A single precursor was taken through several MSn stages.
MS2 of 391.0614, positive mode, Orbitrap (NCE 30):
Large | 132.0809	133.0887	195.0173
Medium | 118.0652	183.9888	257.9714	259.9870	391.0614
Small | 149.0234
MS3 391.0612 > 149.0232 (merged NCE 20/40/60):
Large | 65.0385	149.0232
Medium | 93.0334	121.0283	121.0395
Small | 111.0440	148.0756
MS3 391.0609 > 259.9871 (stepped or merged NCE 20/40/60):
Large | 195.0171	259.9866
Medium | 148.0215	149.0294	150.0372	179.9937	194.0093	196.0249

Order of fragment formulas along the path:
C18H19N2O2S3+ -(C9H9N)-> C9H10NO2S3+
{"adduct": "[M+H]+", "formula": "C18H18N2O2S3", "smiles": "Cc1csc(-c2cc(S(=O)(=O)N3c4ccccc4CC3C)c(C)s2)n1"}
